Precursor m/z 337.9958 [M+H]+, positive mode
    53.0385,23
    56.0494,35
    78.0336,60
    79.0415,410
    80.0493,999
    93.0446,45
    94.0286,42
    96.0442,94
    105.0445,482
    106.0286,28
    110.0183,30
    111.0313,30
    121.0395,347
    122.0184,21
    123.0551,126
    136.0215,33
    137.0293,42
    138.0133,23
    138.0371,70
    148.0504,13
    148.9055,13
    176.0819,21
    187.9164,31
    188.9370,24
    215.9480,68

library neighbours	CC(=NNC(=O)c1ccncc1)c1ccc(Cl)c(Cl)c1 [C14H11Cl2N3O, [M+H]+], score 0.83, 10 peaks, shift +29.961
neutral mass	336.9884
formula	C13H12BrN3OS
groups	amide, pyridine, thiophene, aryl bromide
smiles	CCC(=NNC(=O)c1cccnc1)c1ccc(Br)s1
instrument	Orbitrap ID-X
collision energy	NCE 60%
